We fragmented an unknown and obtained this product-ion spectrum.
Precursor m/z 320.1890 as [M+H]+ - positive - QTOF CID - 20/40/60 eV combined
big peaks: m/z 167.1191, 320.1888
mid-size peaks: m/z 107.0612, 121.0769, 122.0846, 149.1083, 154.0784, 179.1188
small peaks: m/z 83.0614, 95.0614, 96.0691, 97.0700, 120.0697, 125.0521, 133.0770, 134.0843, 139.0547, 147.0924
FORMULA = C16H22FN5O
SMILES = CCc1ncnc(NCC2CCCOC2c2nccn2C)c1F
